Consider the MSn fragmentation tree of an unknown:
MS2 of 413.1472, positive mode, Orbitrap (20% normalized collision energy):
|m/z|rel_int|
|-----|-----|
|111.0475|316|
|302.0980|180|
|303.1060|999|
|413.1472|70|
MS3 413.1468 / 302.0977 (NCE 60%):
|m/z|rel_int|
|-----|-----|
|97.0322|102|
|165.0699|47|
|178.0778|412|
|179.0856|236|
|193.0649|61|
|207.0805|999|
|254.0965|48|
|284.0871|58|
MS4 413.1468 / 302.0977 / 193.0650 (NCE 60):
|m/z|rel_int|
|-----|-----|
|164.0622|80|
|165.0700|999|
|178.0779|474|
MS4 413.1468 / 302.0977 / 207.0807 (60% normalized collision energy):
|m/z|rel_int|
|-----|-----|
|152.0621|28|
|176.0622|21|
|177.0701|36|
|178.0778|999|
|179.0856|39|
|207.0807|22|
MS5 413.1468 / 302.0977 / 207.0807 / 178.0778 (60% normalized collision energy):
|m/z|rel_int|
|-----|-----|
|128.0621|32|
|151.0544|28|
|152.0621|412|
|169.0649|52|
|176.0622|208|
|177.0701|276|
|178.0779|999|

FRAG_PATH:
C26H19F2N2O+, minus C6H6FN gives C20H13FNO+, minus C6H4FN gives C14H9O+
C26H19F2N2O+, minus C6H6FN gives C20H13FNO+, minus C5H2FN gives C15H11O+, minus CHO gives C14H10+
Question: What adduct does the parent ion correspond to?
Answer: [M+H]+
Question: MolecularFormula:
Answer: C26H18F2N2O
Question: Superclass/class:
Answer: Benzenoids > Anthracenes
Question: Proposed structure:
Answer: c1cc(CC2(Cc3ccnc(F)c3)c3ccccc3C(=O)c3ccccc32)cc(F)n1
